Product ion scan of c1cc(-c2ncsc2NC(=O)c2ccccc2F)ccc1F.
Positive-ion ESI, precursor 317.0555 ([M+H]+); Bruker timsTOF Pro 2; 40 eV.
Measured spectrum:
ABUNDANT [above 30% of base peak]: 123.025. LESS ABUNDANT [5-30%]: 95.030. LOW ABUNDANCE [below 5%]: 194.031	317.056.
